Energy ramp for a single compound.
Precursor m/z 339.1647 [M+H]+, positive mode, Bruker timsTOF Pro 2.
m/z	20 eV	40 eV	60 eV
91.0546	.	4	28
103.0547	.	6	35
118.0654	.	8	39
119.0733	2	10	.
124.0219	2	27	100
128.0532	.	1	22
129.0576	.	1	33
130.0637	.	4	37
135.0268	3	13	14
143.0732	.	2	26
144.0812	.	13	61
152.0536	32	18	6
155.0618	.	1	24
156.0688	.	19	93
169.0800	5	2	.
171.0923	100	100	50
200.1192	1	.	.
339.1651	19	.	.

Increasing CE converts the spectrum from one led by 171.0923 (C11H11N2+) to one led by 124.0219 (C6H6NS+).
Q: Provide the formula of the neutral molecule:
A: C19H22N4S
Q: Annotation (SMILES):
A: CC(NCc1cnc(C2CCC2)s1)c1ccccc1-n1cccn1
Q: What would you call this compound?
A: [(2-cyclobutyl-1,3-thiazol-5-yl)methyl]({1-[2-(1H-pyrazol-1-yl)phenyl]ethyl})amine
